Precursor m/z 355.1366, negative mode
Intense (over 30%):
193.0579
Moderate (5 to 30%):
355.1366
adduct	[M-H]-
formula	C19H18F2N4O
precursor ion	C19H17F2N4O-
fragments	193.0579 C10H7F2N2-
smiles	Cc1cc(NC(=O)Nc2ccc(N(C)C)cc2)c2cc(F)cc(F)c2n1
instrument	Orbitrap ID-X
collision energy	NCE 15
